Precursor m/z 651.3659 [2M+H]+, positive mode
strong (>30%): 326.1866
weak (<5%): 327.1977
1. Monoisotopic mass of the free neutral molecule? 325.1790
2. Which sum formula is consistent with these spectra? C19H23N3O2
3. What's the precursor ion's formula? C38H47N6O4+
4. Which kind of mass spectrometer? Bruker timsTOF Pro 2
5. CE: 20 eV
6. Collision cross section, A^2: 237.8
